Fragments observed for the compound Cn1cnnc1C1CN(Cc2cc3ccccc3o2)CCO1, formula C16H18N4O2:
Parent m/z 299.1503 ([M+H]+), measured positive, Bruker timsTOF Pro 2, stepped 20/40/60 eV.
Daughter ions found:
BEGIN PEAKS
m/z 77.0389 (I 8)
m/z 103.0551 (I 7)
m/z 131.0500 (I 100)
m/z 299.1506 (I 11)
END PEAKS
